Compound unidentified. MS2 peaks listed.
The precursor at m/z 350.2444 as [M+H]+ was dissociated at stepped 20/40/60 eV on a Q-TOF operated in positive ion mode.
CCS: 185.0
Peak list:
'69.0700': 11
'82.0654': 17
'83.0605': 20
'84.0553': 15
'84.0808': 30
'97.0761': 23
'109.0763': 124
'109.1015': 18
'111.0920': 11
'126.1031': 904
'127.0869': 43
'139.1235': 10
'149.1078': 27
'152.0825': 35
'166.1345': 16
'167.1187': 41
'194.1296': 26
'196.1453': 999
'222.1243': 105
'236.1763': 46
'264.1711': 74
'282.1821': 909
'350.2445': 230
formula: C19H31N3O3
smiles: CCC(OC1CCCC1)C(=O)N1CCCC(c2noc(C(C)C)n2)C1
